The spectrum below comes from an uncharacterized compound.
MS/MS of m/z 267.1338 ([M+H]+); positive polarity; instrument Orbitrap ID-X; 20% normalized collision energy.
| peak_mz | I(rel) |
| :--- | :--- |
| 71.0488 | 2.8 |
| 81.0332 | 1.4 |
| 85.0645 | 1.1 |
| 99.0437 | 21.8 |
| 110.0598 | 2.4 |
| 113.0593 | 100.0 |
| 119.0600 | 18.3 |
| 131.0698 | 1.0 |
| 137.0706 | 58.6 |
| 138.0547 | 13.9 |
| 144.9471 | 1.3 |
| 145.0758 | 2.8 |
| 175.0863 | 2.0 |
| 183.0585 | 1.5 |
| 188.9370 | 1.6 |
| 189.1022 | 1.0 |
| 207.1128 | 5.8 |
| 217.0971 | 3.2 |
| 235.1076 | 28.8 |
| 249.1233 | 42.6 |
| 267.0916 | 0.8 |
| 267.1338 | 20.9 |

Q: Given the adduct [M+H]+, what is the neutral mass? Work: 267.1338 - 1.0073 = 266.1265 Da.
The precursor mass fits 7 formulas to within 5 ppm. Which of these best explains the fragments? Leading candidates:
C13H18N2O4 -0.5 ppm, 98%
C8H19ClN6O2 +2.7 ppm, 66%
C10H19FN2O5 -4.8 ppm, 65%
m/z 145.0758 fits C9H9N2+ from C13H18N2O4 but has no sub-formula in C8H19ClN6O2.
Since C13H18N2O4 explains more fragment intensity than any rival, it was chosen (-0.5 ppm, RDBE 6).
Going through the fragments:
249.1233 C13H17N2O3+, loss of water (H2O)
235.1076 C12H15N2O3+, loss of methanol (CH4O)
137.0706 C7H9N2O+, loss of C6H10O3
113.0593 C6H9O2+, loss of C7H10N2O2
99.0437 C5H7O2+, loss of C8H12N2O2
Matched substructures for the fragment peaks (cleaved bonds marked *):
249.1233 *C(=O)CC(C)(COC)NC(=O)c1cccc(C)n1
235.1076 *CC(C)(CC(=O)O)NC(=O)c1cccc(C)n1
137.0706 *NC(=O)c1cccc(C)n1
113.0593 *C(=O)CC(*)(C)COC
Structure: COCC(C)(CC(=O)O)NC(=O)c1cccc(C)n1 (C13H18N2O4).
